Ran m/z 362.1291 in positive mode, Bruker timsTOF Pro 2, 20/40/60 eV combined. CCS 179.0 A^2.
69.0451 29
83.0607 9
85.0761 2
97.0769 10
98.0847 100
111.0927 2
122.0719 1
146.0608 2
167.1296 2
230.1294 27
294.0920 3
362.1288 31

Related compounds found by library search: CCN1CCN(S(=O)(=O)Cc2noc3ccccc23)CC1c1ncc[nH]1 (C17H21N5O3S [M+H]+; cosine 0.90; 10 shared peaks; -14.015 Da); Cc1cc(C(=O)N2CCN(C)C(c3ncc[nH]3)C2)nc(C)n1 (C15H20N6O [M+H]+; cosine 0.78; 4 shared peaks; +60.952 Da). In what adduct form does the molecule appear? [M+H]+. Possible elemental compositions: C16H17ClFN7 (+0.1 ppm), C18H20ClF4N (-0.6 ppm), C16H19N5O3S (+2.7 ppm), C23H20ClNO (-4.2 ppm), C14H29Cl2NO3S (-7.5 ppm); 88 CHNOPSFCl formulas within 10 ppm. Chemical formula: C16H19N5O3S. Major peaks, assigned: 98.0847 C5H10N2+; 97.0769 C5H9N2+; 69.0451 C3H5N2+. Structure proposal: CN1CCN(S(=O)(=O)Cc2noc3ccccc23)CC1c1ncc[nH]1.
